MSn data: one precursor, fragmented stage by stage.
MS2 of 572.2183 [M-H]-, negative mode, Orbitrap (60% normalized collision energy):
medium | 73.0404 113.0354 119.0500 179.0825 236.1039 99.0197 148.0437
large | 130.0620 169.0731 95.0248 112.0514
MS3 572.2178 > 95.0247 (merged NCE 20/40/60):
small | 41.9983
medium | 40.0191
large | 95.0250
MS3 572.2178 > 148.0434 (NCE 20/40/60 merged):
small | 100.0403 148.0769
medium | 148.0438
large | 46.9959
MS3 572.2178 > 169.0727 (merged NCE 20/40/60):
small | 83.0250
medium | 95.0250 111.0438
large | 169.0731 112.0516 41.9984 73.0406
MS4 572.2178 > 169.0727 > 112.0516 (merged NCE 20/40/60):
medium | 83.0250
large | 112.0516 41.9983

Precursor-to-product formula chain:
C27H34N5O7S- -(C23H31N3O6S)-> C4H3N2O-
C27H34N5O7S- -(C22H24N4O5)-> C5H10NO2S-
C27H34N5O7S- -(C21H25NO5S)-> C6H9N4O2- -(C2H3NO)-> C4H6N3O-
formula: C27H35N5O7S
smiles: CSCCC(NC(=O)C(Cc1ccccc1)NC(=O)CNC(=O)CNC(=O)C(N)Cc1ccc(O)cc1)C(=O)O
name: MET-enkephalin
reported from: Mytilus edulis
